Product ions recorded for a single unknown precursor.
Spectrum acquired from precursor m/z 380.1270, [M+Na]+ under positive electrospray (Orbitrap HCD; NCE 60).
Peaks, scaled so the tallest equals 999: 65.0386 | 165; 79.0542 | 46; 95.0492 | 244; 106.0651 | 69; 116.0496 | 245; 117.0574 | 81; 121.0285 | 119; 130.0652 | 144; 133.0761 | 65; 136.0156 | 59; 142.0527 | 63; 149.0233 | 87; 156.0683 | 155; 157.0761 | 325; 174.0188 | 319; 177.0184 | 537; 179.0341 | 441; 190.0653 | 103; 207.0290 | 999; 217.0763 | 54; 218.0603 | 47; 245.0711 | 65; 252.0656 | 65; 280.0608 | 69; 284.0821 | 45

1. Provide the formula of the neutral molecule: C20H20FNO4
2. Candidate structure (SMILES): COc1cccc2c1OCC1(C(=O)O)CN(Cc3cccc(F)c3)CC21
